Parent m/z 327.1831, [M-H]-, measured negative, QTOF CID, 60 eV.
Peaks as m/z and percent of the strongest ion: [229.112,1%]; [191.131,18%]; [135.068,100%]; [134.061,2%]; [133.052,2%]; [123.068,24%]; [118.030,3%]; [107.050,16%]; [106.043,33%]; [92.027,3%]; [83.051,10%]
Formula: C18H24N4O2
Smiles: CN(Cc1cccc(O)c1)c1cc(N2CCCC(CO)C2)ncn1
